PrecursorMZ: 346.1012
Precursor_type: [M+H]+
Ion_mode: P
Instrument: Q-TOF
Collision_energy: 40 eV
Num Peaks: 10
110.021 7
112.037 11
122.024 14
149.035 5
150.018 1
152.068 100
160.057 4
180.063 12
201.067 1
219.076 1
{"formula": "C14H14F3N3O4", "smiles": "N(C(=O)c1ccc(C(=O)O)cn1)C1CCCN(CC(F)(F)F)C1=O"}
